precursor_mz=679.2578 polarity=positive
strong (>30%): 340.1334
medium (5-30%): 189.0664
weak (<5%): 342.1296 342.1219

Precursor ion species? [2M+H]+. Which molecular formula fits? C15H21N3O4S. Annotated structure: CCn1c(=O)[nH]c2ccc(C(=O)N(C)CCS(=O)(=O)CC)cc21. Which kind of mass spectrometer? Bruker timsTOF Pro 2. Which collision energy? 20 eV. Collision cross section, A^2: 245.0.
